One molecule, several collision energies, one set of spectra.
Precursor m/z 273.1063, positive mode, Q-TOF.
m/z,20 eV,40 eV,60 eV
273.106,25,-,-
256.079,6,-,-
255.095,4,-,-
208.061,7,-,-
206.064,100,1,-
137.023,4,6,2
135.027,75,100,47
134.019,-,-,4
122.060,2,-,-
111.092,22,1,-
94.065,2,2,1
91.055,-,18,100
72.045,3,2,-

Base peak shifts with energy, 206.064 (C11H12NOS+) first, then 91.055 (C7H7+) at the top of the ramp.
{"adduct": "[M+H]+", "fragments": "206.064 C11H12NOS+; 135.027 C8H7S+; 111.092 C6H11N2+; 91.055 C7H7+", "formula": "C15H16N2OS", "smiles": "O=C(NCCn1cccc1)C1CSc2ccccc21"}
